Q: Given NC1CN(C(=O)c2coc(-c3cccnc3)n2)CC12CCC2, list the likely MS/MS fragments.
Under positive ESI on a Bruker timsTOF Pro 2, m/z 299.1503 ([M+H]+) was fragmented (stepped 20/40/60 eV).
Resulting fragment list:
>30%: 117.0458 / 173.0359 / 282.1249 / 299.1507. 5-30%: 90.0347 / 93.0708 / 110.0975 / 145.0408 / 190.0622 / 191.0476. <5%: 77.0396 / 81.0708.
Ion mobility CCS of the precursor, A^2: 172.1
